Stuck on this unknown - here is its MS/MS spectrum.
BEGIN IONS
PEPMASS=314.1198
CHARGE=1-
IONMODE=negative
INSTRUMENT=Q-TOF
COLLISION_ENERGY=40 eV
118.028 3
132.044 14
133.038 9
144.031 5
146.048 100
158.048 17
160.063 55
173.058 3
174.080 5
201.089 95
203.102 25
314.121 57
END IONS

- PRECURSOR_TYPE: [M-H]-
- Assigned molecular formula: C14H17N7S
- What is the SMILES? Cc1nc(CN2CCN(c3ncnc4nc[nH]c34)CC2)cs1
- Compound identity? 6-{4-[(2-methyl-1,3-thiazol-4-yl)methyl]piperazin-1-yl}-7H-purine
